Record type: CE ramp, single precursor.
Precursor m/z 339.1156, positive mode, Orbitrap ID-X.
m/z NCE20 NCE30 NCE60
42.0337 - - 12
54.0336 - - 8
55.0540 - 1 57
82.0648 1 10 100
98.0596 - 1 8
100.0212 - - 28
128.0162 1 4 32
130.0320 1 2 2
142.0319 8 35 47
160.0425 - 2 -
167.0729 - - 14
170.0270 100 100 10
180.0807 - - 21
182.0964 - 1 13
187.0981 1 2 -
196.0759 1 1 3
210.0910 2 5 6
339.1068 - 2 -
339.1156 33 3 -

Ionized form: [M+H]+
Elemental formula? C19H18N2O2S
Proposed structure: Cc1nc(SCC(=O)N(c2ccccc2)c2ccccc2)oc1C
